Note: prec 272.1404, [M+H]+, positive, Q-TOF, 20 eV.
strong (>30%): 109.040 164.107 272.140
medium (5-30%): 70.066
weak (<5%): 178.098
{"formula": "C15H17N3O2", "smiles": "Cc1nc(C(=O)N2CCC(Oc3ccccc3)C2)c[nH]1"}
